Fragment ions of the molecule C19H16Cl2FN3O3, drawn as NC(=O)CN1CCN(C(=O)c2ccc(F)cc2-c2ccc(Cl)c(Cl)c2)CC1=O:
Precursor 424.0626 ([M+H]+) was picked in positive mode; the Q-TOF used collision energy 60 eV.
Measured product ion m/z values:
(232.0094 100)
(266.9780 80) C13H6Cl2FO+
(204.0143 72)
(203.0067 19) C12H5ClF+
(231.0017 17) C13H5ClFO+
(218.9768 6) C12H5Cl2+
(238.9825 4) C12H6Cl2F+
(259.0068 3)
(246.9725 2)
CCS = 187.9
